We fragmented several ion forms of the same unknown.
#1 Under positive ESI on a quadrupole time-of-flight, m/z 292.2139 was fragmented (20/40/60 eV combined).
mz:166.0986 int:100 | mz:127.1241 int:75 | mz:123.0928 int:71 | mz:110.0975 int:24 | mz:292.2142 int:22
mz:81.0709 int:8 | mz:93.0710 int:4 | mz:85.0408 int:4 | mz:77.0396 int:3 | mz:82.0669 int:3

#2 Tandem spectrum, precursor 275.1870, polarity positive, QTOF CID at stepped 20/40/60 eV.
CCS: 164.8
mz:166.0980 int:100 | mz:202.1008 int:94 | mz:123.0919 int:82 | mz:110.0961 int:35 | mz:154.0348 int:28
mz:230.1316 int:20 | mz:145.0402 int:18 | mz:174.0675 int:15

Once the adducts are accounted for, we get 291.2066 from 292.2139 as [M+H]+; 291.2063 from 275.1870 as [M+H-NH3]+.
{"formula": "C15H25N5O", "fragments": "from the [M+H]+ precursor, 166.0986 C8H12N3O+; 127.1241 C7H15N2+; 123.0928 C7H11N2+; 110.0975 C7H12N+; 81.0709 C6H9+", "smiles": "C1(N)CN(C(=O)NCCc2cc(C)n(C)n2)CC12CCC2"}
